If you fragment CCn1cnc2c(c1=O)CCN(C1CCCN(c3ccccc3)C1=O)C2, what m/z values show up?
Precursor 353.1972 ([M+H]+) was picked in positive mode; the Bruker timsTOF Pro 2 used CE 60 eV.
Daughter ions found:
strong (>30%): 146.096 150.067 107.062 104.050 161.107
medium (5-30%): 135.056 106.066 77.039 130.066 131.073 204.114 232.145
